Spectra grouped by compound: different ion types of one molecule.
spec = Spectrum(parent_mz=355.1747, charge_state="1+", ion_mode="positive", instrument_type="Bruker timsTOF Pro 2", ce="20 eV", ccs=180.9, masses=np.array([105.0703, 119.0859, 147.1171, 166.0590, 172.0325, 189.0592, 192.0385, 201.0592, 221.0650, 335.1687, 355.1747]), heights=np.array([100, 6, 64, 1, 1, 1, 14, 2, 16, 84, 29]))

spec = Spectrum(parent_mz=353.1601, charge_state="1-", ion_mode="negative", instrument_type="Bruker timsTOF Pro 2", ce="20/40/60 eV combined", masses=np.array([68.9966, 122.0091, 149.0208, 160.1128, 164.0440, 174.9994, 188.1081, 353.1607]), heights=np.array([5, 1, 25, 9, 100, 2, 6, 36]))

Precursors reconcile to 354.1674 from 355.1747 as [M+H]+, 354.1674 from 353.1601 as [M-H]-.
Give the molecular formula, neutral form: C17H21F3N4O
Fragment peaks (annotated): from the [M+H]+ precursor, 335.1687 C17H21F2N4O+, 221.0650 C7H8F3N4O+, 192.0385 C6H5F3N3O+, 147.1171 C11H15+, 105.0703 C8H9+
Suggested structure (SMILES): C(=O)(NCc1ccccc1CC(C)C)Nc1cn(C)nc1C(F)(F)F
